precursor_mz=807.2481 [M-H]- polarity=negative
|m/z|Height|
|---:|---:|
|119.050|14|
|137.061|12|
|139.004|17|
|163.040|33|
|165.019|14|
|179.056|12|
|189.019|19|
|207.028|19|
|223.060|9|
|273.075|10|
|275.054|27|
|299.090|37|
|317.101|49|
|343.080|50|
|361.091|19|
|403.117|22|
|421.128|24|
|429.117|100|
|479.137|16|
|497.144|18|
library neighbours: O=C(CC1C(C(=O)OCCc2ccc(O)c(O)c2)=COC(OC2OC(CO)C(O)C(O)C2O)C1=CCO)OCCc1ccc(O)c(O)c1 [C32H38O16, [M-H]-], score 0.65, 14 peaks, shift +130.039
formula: C41H44O17
smiles: O=C(C=Cc1ccccc1)OCC=C1C(OC2OC(CO)C(O)C(O)C2O)OC=C(C(=O)OCCc2ccc(O)c(O)c2)C1CC(=O)OCCc1ccc(O)c(O)c1
instrument: Orbitrap ID-X
collision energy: NCE 20%
